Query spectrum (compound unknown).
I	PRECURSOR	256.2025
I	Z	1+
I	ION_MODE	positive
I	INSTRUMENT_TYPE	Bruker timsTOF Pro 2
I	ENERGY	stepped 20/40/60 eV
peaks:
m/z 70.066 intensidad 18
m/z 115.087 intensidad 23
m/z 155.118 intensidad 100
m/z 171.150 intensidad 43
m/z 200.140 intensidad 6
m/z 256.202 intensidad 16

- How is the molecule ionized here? [M+H]+
- Give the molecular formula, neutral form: C13H25N3O2
- In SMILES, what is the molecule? CCN(CC(=O)NC1CC1)CC(=O)NC(C)(C)C
